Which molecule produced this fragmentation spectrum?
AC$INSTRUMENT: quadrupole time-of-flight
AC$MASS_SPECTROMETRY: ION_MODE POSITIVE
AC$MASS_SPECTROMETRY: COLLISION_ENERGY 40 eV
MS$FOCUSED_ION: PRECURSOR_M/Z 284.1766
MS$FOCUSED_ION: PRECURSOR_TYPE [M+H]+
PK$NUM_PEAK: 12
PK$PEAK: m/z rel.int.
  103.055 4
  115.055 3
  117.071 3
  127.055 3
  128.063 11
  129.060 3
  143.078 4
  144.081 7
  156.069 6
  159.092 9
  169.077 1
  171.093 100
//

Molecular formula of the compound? C17H21N3O. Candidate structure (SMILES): Cc1cc(-n2cccn2)ccc1CNC(=O)C(C)C1CC1.
